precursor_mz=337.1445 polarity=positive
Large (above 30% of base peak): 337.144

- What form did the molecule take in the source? [M+H]+
- Candidate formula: C22H16N4
- Total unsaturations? 17
- Which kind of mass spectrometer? Orbitrap ID-X
- Which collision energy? 20% (normalized)
